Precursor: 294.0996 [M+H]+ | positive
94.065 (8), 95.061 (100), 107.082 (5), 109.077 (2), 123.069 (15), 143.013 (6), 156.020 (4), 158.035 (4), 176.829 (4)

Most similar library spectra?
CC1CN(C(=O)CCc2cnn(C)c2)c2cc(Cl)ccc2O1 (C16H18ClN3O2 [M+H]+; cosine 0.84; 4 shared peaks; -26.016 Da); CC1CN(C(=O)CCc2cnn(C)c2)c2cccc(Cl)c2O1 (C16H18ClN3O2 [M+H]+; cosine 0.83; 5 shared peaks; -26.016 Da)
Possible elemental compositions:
C12H12FN5O3 (-0.3 ppm), C14H16ClN3O2 (-2.7 ppm), C9H18F3NO4S (+5.0 ppm), C7H16ClN9S (-5.0 ppm), C15H19NOS2 (+5.2 ppm); 36 CHNOPSFCl formulas within 10 ppm
Which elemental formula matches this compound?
C14H16ClN3O2
Assign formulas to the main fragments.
143.013 C9H3O2+, 95.061 C5H7N2+, 94.065 C6H8N+
Proposed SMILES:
O(C)c1cc(NC(=O)CCc2cnn(C)c2)ccc1Cl
Name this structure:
N-(4-chloro-3-methoxyphenyl)-3-(1-methyl-1H-pyrazol-4-yl)propanamide
Which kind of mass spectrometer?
Bruker timsTOF Pro 2
Energy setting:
40 eV
CCS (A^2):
252.5
